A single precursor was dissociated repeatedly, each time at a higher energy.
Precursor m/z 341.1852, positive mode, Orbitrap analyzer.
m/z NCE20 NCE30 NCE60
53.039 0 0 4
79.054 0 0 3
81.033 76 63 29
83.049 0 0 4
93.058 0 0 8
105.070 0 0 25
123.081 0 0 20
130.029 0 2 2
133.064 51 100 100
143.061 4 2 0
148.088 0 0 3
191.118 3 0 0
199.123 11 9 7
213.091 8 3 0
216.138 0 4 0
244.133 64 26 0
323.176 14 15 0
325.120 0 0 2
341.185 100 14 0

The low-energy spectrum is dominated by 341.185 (C20H25N2O3+), the high-energy spectrum by 133.064 (C9H9O+).
{"adduct": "[M+H]+", "fragments": "323.176 C20H23N2O2+, 244.133 C15H18NO2+, 199.123 C13H15N2+, 133.064 C9H9O+, 105.070 C8H9+, 81.033 C5H5O+", "formula": "C20H24N2O3", "smiles": "Cc1cc(C)cc(C(=O)N2CCCC(C(=O)NCc3ccco3)C2)c1", "name": "1-(3,5-DIMETHYLBENZOYL)-N-[(FURAN-2-YL)METHYL]PIPERIDINE-3-CARBOXAMIDE"}
